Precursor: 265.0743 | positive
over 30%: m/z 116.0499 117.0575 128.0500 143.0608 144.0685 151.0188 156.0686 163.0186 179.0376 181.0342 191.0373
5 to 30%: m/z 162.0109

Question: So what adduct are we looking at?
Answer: [M+H]+
Question: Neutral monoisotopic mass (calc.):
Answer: 264.0666
Question: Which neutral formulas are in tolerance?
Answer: C10H16O6S (+1.0 ppm), C8H16ClF3N2S (-1.7 ppm), C13H13ClN2O2 (+1.8 ppm), C10H13FO7 (+9.4 ppm); 32 CHNOPSFCl formulas within 10 ppm
Question: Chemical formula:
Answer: C13H13ClN2O2
Question: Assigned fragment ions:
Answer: 191.0373 C10H8ClN2+, 179.0376 C9H8ClN2+, 144.0685 C9H8N2+
Question: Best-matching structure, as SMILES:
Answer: O=C(O)CCCNc1ccnc2cc(Cl)ccc12
Question: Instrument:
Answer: Bruker timsTOF Pro 2
Question: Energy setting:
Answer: 60 eV
Question: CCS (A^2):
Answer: 156.4
